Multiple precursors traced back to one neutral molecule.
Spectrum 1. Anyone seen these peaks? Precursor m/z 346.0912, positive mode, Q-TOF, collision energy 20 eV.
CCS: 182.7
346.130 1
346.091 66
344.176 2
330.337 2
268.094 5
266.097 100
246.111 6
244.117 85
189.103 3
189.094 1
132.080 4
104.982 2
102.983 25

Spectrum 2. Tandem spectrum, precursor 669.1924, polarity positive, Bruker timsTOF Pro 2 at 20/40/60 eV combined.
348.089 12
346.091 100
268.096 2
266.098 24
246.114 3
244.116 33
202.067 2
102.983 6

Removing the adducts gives 323.1020 from 346.0912 as [M+Na]+, 323.1016 from 669.1924 as [2M+Na]+.
Q: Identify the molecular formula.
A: C16H21NO2S2
Q: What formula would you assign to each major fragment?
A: from the [M+Na]+ precursor, 266.097 C15H17NNaS+; 244.117 C15H18NS+; 102.983 CH4NaO2S+
Q: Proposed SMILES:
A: O=S(C)(=O)C(C)(C)c1nc(-c2ccc(C(C)C)cc2)cs1
